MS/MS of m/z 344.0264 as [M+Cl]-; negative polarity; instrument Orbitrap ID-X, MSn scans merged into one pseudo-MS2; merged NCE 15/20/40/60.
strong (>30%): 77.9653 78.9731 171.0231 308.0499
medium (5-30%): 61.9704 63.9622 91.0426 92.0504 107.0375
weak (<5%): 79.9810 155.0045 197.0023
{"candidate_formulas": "C6H15ClF2N5O3P (+0.3 ppm), C14H5F2N7 (-1.5 ppm), C11H12ClN7S (+2.1 ppm), C9H14ClFN5O2P (+4.0 ppm), C13H12FN3O3S (-4.3 ppm); 32 CHNOPSFCl formulas within 5 ppm", "formula": "C13H12FN3O3S", "precursor_ion": "C13H12ClFN3O3S-", "neutral_losses": "ClH (hydrogen chloride) to 308.0499", "smiles": "NS(=O)(=O)c1ccc(NC(=O)Nc2ccc(F)cc2)cc1"}
